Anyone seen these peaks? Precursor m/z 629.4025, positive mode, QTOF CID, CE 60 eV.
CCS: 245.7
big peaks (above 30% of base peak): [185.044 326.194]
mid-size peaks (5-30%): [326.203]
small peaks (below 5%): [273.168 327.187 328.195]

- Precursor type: [2M+Na]+
- Uncharged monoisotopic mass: 303.2059
- What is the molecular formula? C16H25N5O
- Assign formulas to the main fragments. 326.194 C16H25N5NaO+, 273.168 C13H22N4NaO+, 185.044 C7H6N4NaO+
- Substance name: 3-[1-(2-cyanoethyl)-1H-pyrazol-3-yl]-1-cyclooctyl-1-methylurea
- Proposed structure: CN(C(=O)Nc1ccn(CCC#N)n1)C1CCCCCCC1
